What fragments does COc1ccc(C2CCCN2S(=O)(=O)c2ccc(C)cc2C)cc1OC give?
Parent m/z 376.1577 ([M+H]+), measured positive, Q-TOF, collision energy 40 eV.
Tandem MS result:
	105.070|20
	121.065|8
	129.071|4
	131.086|4
	137.060|6
	144.058|6
	145.065|9
	147.081|4
	149.060|5
	151.076|4
	159.081|11
	160.089|73
	161.061|6
	176.086|21
	178.100|5
	191.107|100
Collision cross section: 178.8
